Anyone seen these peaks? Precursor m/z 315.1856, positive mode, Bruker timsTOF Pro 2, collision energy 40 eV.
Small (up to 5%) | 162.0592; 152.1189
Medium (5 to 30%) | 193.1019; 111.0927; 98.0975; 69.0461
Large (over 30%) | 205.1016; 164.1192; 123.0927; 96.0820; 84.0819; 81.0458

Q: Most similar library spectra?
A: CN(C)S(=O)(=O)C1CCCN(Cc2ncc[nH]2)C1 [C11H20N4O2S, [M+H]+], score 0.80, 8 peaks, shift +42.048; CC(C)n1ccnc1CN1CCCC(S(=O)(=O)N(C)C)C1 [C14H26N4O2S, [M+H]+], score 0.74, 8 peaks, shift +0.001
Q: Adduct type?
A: [M+H]+
Q: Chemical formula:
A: C14H26N4O2S
Q: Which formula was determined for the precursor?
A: C14H27N4O2S+
Q: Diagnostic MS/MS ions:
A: 84.0819 = tetrahydropyridinium (piperidine type)
Q: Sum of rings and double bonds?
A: 4
Q: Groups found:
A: tertiary amine; sulfonamide; piperidine; imidazole
Q: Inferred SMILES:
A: CC(C)n1cncc1CN1CCCC(S(=O)(=O)N(C)C)C1
Q: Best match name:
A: N,N-dimethyl-1-{[1-(propan-2-yl)-1H-imidazol-5-yl]methyl}piperidine-3-sulfonamide
